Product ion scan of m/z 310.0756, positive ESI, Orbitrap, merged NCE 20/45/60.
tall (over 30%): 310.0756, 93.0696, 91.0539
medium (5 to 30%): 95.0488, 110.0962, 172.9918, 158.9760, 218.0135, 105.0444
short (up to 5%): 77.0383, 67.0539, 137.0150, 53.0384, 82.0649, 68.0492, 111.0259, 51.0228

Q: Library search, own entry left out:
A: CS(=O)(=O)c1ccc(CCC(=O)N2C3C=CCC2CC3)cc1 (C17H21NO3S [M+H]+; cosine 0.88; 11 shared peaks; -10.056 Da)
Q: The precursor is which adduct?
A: [M+H]+
Q: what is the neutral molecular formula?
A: C16H17Cl2NO
Q: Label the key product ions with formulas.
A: 172.9918 C8H7Cl2+, 110.0962 C7H12N+, 95.0488 C6H7O+, 93.0696 C7H9+, 91.0539 C7H7+
Q: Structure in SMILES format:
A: O=C(CCc1ccc(Cl)cc1Cl)N1C2C=CCC1CC2
